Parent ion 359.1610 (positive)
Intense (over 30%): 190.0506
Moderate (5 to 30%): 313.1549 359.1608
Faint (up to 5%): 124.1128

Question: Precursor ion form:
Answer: [M+H]+
Question: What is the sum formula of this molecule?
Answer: C19H22N2O5
Question: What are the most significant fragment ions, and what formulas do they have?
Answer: 313.1549 C18H21N2O3+, 190.0506 C10H8NO3+
Question: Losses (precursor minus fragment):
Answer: CH2O2 (formic acid (or H2O + CO)) to 313.1549
Question: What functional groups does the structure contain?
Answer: carboxylic acid; amide; lactam; benzene ring; pyrrolidine
Question: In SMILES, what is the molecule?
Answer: CC1Oc2c(cccc2C(=O)N2C(C(=O)O)CC3CCCCC32)NC1=O
Question: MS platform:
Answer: Bruker timsTOF Pro 2
Question: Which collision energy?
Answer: 20 eV
Question: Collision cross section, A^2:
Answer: 182.0
